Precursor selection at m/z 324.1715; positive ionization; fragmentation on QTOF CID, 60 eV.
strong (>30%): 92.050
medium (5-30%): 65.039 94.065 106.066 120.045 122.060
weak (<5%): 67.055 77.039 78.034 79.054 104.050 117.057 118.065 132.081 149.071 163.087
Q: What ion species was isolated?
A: [M+H]+
Q: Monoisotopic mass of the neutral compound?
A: 323.1634
Q: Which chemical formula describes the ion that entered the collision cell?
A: C19H22N3O2+
Q: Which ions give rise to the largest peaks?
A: 120.045 C7H6NO+; 94.065 C6H8N+; 92.050 C6H6N+
Q: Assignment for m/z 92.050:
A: C6H6N+
Q: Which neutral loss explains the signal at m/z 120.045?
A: C12H16N2O
Q: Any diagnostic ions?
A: 77.039 = phenyl
Q: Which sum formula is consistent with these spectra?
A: C19H21N3O2
Q: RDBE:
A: 11
Q: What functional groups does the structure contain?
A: amide; lactam; benzene ring; pyridine
Q: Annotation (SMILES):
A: CCN(C(=O)c1ccc(C)nc1)C1CCN(c2ccccc2)C1=O
